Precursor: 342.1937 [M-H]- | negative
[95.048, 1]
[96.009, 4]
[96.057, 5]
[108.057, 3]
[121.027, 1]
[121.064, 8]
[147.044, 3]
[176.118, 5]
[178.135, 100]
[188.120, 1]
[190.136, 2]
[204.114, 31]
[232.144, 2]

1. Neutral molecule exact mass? 343.2008
2. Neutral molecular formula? C18H25N5O2
3. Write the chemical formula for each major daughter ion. 204.114 C11H14N3O-; 178.135 C10H16N3-; 176.118 C10H14N3-
4. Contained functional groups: amide, pyrazole
5. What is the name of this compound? N-(5-cycloheptyl-1H-pyrazol-3-yl)-3-(3-cyclopropyl-1,2,4-oxadiazol-5-yl)propanamide
6. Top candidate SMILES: O=C(CCc1nc(C2CC2)no1)Nc1cc(C2CCCCCC2)[nH]n1
7. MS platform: Bruker timsTOF Pro 2
8. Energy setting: 60 eV
9. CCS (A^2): 201.2
